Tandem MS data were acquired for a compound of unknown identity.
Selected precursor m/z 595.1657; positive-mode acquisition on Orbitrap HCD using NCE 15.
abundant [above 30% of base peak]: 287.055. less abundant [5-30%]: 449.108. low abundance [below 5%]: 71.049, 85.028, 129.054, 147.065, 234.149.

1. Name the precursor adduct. [M+H]+
2. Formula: C27H30O15
3. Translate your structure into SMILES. CC1OC(OC2C(Oc3c(-c4ccc(O)cc4)oc4cc(O)cc(O)c4c3=O)OC(CO)C(O)C2O)C(O)C(O)C1O
4. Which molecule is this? Kaempferol-3-glucorhamnoside
